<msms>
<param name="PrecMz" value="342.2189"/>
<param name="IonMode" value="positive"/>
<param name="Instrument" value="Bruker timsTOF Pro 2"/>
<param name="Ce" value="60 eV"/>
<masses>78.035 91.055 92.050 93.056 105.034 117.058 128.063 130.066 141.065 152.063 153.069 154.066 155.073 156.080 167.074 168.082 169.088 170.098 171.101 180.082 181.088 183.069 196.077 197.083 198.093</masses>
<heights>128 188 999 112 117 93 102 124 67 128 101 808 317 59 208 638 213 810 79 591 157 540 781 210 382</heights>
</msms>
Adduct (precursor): [M+H]+
Anyone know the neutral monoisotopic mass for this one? 341.2103
What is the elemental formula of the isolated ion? C20H28N3O2+
Annotate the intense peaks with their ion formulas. 196.077 C13H10NO+; 170.098 C12H12N+; 168.082 C12H10N+; 154.066 C11H8N+; 92.050 C6H6N+
What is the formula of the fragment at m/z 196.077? C13H10NO+
What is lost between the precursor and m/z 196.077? C7H18N2O
Are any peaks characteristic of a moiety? 91.055 = benzyl/tropylium
Which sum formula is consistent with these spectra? C20H27N3O2
Calculate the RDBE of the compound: 9
Substructures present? secondary amine, tertiary amine, benzene ring, pyridine, morpholine
Report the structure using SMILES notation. CCN1CCOC(CNCc2cccc(OCc3ccccn3)c2)C1
